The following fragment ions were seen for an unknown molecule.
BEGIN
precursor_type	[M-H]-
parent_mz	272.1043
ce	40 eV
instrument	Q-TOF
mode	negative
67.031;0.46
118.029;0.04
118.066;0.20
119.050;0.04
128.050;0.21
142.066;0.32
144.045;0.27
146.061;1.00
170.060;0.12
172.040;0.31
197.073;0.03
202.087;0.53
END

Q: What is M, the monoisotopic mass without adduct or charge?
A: 273.1113
Q: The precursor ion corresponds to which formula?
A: C14H14N3O3-
Q: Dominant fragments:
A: 146.061 C9H8NO-, 142.066 C10H8N-, 67.031 C3H3N2-
Q: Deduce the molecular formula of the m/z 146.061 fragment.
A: C9H8NO-
Q: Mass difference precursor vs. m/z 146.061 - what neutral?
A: C5H6N2O2
Q: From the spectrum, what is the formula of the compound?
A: C14H15N3O3
Q: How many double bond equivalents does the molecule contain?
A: 9
Q: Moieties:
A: ester; amide; methoxy; benzene ring; pyrazole
Q: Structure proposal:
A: COC(=O)CCc1cccc(NC(=O)c2cc[nH]n2)c1
